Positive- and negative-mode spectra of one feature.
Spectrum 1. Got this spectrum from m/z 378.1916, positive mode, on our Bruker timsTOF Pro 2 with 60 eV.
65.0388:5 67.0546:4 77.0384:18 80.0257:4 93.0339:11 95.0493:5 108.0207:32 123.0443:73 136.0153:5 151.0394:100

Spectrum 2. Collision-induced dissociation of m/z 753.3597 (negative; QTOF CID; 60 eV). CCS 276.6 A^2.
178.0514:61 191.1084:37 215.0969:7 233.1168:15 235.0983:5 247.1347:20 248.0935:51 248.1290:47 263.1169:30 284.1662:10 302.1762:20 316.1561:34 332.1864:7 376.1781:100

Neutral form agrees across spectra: 377.1843 from 378.1916 as [M+H]+, 377.1835 from 753.3597 as [2M-H]-.
Formula	C20H27NO6
Fragments	from the [M+H]+ precursor, 151.0394 C8H7O3+; 123.0443 C7H7O2+; 108.0207 C6H4O2+; 93.0339 C6H5O+; 77.0384 C6H5+
Smiles	COc1cc(C(=O)N(CC(=O)O)C2CCOCC2)ccc1OC1CCCC1
